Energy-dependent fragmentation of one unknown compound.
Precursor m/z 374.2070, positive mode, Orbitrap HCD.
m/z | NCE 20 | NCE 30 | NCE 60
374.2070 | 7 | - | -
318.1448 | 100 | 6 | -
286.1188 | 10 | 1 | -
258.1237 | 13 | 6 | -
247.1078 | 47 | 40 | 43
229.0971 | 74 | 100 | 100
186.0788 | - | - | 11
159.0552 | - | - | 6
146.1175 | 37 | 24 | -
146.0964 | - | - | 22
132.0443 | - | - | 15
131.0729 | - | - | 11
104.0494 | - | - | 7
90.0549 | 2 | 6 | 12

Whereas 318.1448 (C16H20N3O4+) is the most intense fragment under gentle conditions, 229.0971 (C13H13N2O2+) prevails under harsh ones.
1. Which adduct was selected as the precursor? [M+H]+
2. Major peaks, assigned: 318.1448 C16H20N3O4+, 258.1237 C14H16N3O2+, 229.0971 C13H13N2O2+, 186.0788 C11H10N2O+, 146.1175 C7H16NO2+, 90.0549 C3H8NO2+
3. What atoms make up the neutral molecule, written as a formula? C20H27N3O4
4. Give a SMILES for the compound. CCC(C)N(CC(=O)OC)C(=O)c1nn(-c2ccc(C(C)C)cc2)cc1O
5. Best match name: methyl 2-[N-(butan-2-yl)-1-{4-hydroxy-1-[4-(propan-2-yl)phenyl]-1H-pyrazol-3-yl}formamido]acetate
